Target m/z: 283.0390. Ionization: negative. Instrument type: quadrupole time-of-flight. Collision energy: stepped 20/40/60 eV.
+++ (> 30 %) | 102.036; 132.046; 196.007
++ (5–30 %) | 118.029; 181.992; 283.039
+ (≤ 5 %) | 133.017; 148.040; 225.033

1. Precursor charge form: [M-H]-
2. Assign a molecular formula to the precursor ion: C11H11N2O5S-
3. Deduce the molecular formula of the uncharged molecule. C11H12N2O5S
4. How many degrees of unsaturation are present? 7
5. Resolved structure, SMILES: COc1cc(C#N)ccc1S(=O)(=O)N(C)CC(=O)O
